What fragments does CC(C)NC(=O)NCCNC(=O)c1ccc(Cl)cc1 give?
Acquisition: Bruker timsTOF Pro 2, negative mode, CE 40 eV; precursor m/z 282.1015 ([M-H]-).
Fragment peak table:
MZ: [85.0405, 111.0006, 197.0485]
intensity: [132, 999, 345]
CCS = 180.2
